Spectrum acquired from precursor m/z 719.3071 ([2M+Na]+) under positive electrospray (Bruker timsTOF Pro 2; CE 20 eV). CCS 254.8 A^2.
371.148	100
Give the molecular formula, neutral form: C20H20N4O2
Q: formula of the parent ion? C40H40N8NaO4+
